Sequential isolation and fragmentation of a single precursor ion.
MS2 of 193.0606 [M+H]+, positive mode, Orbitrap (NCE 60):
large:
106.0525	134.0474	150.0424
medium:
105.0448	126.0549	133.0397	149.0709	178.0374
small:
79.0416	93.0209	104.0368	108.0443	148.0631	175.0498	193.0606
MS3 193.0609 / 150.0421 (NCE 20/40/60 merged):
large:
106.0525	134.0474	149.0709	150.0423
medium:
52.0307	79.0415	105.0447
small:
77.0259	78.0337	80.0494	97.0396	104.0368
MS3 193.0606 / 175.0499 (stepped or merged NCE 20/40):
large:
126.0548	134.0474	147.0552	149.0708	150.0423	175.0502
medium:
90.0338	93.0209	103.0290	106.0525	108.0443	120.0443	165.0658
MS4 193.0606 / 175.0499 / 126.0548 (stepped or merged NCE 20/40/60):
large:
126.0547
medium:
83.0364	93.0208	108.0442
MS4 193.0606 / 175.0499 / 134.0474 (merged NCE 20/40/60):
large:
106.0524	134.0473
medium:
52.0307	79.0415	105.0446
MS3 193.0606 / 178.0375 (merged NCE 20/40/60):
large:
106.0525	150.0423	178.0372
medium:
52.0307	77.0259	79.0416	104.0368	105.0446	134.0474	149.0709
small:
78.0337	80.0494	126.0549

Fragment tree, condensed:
C9H9N2O3+, minus C2H3O gives C7H6N2O2+
C9H9N2O3+, minus H2O gives C9H7N2O2+, minus C2HO gives C7H6N2O+
C9H9N2O3+, minus CH3 gives C8H6N2O3+
formula: C9H8N2O3
name: 7-METHOXYIMIDAZO[1,2-A]PYRIDINE-3-CARBOXYLIC ACID
smiles: COc1ccn2c(C(=O)O)cnc2c1
